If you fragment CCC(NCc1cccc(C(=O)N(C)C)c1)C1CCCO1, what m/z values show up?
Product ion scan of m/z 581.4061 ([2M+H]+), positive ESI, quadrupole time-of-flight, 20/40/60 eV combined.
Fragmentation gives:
over 30%: m/z 291.206
5 to 30%: m/z 119.049	162.091	179.120
up to 5%: m/z 113.095	246.153
